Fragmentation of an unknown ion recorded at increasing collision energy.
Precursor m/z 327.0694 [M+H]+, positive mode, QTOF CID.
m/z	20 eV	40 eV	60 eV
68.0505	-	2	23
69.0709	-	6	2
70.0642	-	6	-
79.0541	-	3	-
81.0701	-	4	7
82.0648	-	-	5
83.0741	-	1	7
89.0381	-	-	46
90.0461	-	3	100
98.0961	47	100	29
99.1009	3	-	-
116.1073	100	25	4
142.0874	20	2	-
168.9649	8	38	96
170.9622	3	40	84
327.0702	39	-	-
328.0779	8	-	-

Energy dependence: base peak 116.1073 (C6H14NO+) at low CE -> 90.0461 (C7H6+) at high CE.
Fragments: 168.9649 C7H6Br+; 142.0874 C7H12NO2+; 116.1073 C6H14NO+; 98.0961 C6H12N+; 90.0461 C7H6+; 89.0381 C7H5+; 68.0505 C4H6N+
Formula: C14H19BrN2O2
Smiles: CC(O)C1CCN(C(=O)NCc2ccc(Br)cc2)C1
